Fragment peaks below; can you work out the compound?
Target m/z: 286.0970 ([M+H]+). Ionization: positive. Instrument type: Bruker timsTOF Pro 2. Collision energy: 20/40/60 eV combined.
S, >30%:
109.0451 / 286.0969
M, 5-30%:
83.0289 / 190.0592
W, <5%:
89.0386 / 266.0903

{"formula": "C13H11F4N3", "smiles": "Cc1cc(C(F)(F)F)nc(NCc2ccccc2F)n1"}
